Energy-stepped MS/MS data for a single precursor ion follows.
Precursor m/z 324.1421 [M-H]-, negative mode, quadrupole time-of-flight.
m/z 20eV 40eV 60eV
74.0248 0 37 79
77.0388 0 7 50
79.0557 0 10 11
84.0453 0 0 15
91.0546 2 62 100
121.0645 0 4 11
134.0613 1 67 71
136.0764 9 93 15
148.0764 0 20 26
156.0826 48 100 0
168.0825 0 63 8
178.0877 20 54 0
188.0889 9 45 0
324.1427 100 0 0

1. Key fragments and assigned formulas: 188.0889 C9H12F2NO-; 178.0877 C10H12NO2-; 168.0825 C9H11FNO-; 156.0826 C8H11FNO-; 136.0764 C8H10NO-; 134.0613 C8H8NO-; 84.0453 C4H6NO-; 79.0557 C6H7-
2. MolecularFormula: C17H21F2NO3
3. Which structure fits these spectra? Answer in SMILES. O=C(O)CN(CCc1ccccc1)C(=O)C1CCC(F)(F)CC1
